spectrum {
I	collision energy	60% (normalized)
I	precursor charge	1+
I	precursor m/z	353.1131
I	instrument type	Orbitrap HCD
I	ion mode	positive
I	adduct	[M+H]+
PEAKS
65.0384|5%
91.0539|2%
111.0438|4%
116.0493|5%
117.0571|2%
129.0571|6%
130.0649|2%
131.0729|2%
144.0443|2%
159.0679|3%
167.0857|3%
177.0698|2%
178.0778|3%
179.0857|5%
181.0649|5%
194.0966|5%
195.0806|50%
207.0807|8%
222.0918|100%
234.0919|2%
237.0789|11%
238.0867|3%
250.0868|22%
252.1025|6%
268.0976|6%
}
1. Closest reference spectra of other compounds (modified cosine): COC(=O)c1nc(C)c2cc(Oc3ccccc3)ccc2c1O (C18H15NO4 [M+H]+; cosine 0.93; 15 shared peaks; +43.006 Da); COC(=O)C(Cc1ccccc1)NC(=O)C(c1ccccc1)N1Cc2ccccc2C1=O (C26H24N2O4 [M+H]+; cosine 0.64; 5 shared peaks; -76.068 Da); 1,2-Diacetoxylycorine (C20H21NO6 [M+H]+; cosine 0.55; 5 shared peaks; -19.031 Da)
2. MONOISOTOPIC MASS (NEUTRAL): 352.1059
3. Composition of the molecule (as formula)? C19H16N2O5
4. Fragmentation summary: 252.1025 C16H14NO2+; 250.0868 C16H12NO2+; 237.0789 C15H11NO2+; 222.0918 C15H12NO+; 129.0571 C9H7N+
5. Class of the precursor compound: Organic acids and derivatives > Carboxylic acids and derivatives > Amino acids, peptides, and analogues
6. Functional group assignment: carboxylic acid, amide, benzene ring, pyridine
7. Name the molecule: Roxadustat
8. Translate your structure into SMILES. Cc1nc(C(=O)NCC(=O)O)c(O)c2ccc(Oc3ccccc3)cc12
